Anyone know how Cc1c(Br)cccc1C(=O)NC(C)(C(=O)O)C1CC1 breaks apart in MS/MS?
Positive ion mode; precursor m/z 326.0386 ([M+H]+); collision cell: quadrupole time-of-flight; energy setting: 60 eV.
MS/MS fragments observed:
196.960 11 "C8H6BrO+"
168.966 100 "C7H6Br+"
92.063 2 "C7H8+"
91.055 5 "C7H7+"
90.047 63 "C7H6+"
89.039 27 "C7H5+"
